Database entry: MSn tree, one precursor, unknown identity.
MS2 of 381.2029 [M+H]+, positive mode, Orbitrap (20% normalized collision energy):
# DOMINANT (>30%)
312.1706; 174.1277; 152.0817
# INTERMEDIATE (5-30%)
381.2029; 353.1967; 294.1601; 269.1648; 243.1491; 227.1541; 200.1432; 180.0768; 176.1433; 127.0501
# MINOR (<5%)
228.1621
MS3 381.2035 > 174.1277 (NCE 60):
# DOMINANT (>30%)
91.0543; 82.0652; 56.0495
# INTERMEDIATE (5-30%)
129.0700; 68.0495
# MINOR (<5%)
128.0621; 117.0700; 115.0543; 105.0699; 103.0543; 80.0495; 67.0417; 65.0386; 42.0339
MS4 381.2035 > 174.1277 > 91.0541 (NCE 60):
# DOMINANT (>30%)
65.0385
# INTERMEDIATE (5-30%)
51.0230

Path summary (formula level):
C20H25N6O2+ -(C8H9N5O2)-> C12H16N+ -(C5H9N)-> C7H7+
{"formula": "C20H24N6O2", "smiles": "Cc1nnc(Cn2nnc(C(=O)N3CCC(Cc4ccccc4)CC3)c2C)o1"}
